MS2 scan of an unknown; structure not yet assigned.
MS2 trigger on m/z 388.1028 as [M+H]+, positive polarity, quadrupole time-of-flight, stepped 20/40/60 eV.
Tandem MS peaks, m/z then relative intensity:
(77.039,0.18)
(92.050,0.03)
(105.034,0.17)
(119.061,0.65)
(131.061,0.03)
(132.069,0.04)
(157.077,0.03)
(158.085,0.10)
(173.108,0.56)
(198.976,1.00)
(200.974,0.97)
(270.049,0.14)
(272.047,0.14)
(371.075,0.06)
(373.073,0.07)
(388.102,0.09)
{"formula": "C19H22BrN3O", "smiles": "COc1ccc(CNC(c2nc3ccccc3[nH]2)C(C)C)cc1Br"}
